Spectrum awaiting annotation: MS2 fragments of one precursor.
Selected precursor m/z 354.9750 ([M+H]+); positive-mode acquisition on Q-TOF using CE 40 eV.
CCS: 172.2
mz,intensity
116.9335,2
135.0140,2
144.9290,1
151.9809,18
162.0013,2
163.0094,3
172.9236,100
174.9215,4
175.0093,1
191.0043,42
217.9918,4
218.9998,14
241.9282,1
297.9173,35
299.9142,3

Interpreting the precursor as [M+H]+ gives M = 354.9750 - 1.0073, i.e. 353.9677 Da.
Allowing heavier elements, C13H11BrN2O3S fits at +1.0 ppm (RDBE 9).
Working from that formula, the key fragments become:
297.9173 C10H5BrNO3S+, loss of C3H7N
217.9918 C10H4NO3S+, loss of C3H8BrN
172.9236 C5H2BrO2+, loss of C8H10N2OS
151.9809 C6H2NO2S+, loss of C7H10BrNO
Fragment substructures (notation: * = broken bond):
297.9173 *C(=O)c1ccsc1NC(=O)c1ccc(Br)o1
217.9918 *C(=O)c1ccsc1NC(=O)c1ccc(*)o1
172.9236 *C(=O)c1ccc(Br)o1
151.9809 *C(=O)Nc1sccc1C(*)=O
Taken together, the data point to O=C(Nc1sccc1C(=O)NC1CC1)c1ccc(Br)o1 (C13H11BrN2O3S).
